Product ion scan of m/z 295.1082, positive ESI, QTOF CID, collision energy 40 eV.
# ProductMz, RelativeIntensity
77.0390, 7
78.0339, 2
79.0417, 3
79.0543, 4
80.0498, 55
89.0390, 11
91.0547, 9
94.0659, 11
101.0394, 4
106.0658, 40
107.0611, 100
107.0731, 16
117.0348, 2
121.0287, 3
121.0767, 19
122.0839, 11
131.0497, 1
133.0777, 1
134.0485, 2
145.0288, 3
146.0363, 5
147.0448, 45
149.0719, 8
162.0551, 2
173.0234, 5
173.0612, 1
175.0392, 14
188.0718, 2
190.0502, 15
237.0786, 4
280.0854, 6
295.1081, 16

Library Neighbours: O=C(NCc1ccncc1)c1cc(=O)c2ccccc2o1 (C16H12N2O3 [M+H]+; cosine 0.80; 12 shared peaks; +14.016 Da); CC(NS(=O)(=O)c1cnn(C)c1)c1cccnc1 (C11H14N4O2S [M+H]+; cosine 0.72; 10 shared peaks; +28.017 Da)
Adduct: [M+H]+
Formula: C17H14N2O3
Smiles: CC(NC(=O)c1cc(=O)c2ccccc2o1)c1ccncc1
